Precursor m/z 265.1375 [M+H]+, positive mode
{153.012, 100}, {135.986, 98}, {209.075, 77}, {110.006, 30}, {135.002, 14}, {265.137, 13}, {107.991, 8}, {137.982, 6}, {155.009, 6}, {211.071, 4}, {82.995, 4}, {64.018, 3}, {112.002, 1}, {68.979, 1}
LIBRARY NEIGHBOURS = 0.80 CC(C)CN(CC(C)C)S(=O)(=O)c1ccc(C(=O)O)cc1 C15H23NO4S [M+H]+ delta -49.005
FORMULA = C14H20N2OS
FRAGMENTS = 209.075 C10H13N2OS+; 153.012 C6H5N2OS+; 135.986 C6H2NOS+
SMILES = CCCCN(C(=O)c1cc(C#N)cs1)C(C)CC
NAME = N-(butan-2-yl)-N-butyl-4-cyanothiophene-2-carboxamide
INSTRUMENT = Bruker timsTOF Pro 2
COLLISION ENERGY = 20/40/60 eV combined
CCS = 164.4
